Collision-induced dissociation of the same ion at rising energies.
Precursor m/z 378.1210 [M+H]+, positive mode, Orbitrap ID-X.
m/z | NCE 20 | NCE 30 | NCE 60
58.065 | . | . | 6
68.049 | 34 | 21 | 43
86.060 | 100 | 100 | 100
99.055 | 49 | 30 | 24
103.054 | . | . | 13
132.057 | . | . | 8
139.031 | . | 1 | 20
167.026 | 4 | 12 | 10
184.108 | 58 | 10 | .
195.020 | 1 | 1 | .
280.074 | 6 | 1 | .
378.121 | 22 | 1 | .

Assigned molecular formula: C18H20ClN3O4. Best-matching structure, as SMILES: CCc1nnc(C2CC(O)CN2C(=O)C2COc3ccc(Cl)cc3C2)o1.
